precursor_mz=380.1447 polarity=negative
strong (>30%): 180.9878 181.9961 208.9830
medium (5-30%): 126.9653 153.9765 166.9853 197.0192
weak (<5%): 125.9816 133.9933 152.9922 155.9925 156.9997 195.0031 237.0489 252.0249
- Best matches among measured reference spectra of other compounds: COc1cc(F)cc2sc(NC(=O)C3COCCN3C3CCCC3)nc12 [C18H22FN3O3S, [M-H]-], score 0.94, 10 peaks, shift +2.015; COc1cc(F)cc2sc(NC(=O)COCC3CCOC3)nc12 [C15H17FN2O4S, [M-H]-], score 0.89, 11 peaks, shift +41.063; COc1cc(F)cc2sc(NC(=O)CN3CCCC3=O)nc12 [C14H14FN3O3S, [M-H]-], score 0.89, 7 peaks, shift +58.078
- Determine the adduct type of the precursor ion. [M-H]-
- Formulas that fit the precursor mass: C18H24FN3O3S (-0.7 ppm), C12H24ClN7O5 (-2.0 ppm), C12H23N5O9 (+6.3 ppm); 91 CHNOPSFCl formulas within 10 ppm
- Which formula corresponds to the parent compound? C18H24FN3O3S
- SMILES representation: COc1cc(F)cc2sc(NC(=O)C(NC3CCOCC3)C(C)C)nc12
- Which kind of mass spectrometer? Bruker timsTOF Pro 2
- CE: 60 eV
- Collision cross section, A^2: 195.0
